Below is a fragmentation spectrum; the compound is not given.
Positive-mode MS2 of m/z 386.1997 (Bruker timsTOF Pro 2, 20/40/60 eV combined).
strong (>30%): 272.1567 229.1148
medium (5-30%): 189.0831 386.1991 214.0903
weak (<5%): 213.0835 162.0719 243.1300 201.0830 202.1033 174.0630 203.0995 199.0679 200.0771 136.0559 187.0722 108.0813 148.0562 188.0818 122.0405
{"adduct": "[M+H]+", "neutral_mass": "385.1914", "precursor_ion": "C20H25FN5O2+", "fragments": "272.1567 C16H19FN3+, 229.1148 C14H14FN2+, 214.0903 C13H11FN2+, 213.0835 C13H10FN2+, 189.0831 C11H10FN2+", "formula": "C20H24FN5O2", "rdbe": "11", "groups": "methoxy, tertiary amine, benzene ring, pyrazole, aryl fluoride", "smiles": "COCc1noc(CN2Cc3cnn(-c4ccccc4F)c3CC(C)(C)C2)n1"}
